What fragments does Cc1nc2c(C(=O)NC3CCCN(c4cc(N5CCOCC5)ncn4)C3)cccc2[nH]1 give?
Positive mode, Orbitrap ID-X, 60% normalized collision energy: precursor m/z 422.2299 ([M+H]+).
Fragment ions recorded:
131.0604; 0.04 = C8H7N2+ | 137.0706; 0.03 | 149.0708; 0.10 = C8H9N2O+ | 158.0712; 0.08 = C9H8N3+ | 159.0551; 0.16 = C9H7N2O+ | 159.0672; 0.11 = C8H7N4+ | 177.0661; 1.00 | 181.1088; 0.04 = C8H13N4O+ | 193.1087; 0.46 = C9H13N4O+ | 219.1244; 0.32 = C11H15N4O+ | 247.1558; 0.96 = C13H19N4O+ | 264.1822; 0.04 = C13H22N5O+
